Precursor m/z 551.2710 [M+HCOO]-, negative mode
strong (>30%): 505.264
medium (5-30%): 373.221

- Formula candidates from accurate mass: C24H42O11 (+0.2 ppm), C15H36F2N10O7 (-1.7 ppm), C18H43N4O10P (+2.2 ppm), C20H40FN8O2PS (+2.2 ppm), C23H38ClF3N6O (-3.9 ppm); 104 CHNOPSFCl formulas within 5 ppm
- What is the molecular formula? C24H42O11
- Annotate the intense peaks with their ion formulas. 505.264 C24H41O11-
- Which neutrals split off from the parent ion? CH2O2 (formic acid from the adduct) to 505.264
- Best-matching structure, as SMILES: CC(O)C=CC1C(C)CC(OC2OC(COC3OCC(O)(CO)C3O)C(O)C(O)C2O)CC1(C)C
- Instrument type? Orbitrap ID-X
- Which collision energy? 20% (normalized)
